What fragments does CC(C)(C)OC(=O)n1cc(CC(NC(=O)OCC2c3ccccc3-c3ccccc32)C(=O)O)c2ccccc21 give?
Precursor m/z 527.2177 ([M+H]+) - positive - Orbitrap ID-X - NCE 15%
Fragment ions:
MZ,Relative intensity,label
159.0917,0.04,C10H11N2+
179.0858,0.72,C14H11+
187.0866,0.03,C11H11N2O+
188.0709,0.69,C11H10NO2+
205.0975,1.00,C11H13N2O2+
231.0771,0.05,C12H11N2O3+
249.0878,0.29,C12H13N2O4+
427.1665,0.09,C26H23N2O4+
